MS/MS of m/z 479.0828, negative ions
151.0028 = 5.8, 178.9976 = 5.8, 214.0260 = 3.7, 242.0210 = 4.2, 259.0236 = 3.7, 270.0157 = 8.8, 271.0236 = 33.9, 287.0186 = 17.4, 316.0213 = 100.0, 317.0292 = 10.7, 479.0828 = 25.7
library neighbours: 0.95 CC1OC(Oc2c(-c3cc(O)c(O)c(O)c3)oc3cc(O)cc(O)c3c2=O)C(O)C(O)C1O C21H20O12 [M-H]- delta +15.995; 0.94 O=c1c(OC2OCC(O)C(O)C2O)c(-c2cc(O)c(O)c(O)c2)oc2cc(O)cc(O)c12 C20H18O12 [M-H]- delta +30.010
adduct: [M-H]-
neutral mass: 480.0904
formula: C21H20O13
fragments: 317.0292 C15H9O8-; 316.0213 C15H8O8-; 287.0186 C14H7O7-; 271.0236 C14H7O6-; 270.0157 C14H6O6-; 259.0236 C13H7O6-; 151.0028 C7H3O4-
np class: Shikimates and Phenylpropanoids / Flavonoids
smiles: O=c1c(OC2OC(CO)C(O)C(O)C2O)c(-c2cc(O)c(O)c(O)c2)oc2cc(O)cc(O)c12
name: myricetin-3-O-hexoside
reported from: Betula pubescens, Betula pendula, Vitis vinifera, Trifolium repens and 57 more
instrument: Orbitrap ID-X
collision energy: stepped or merged NCE 20/45/60
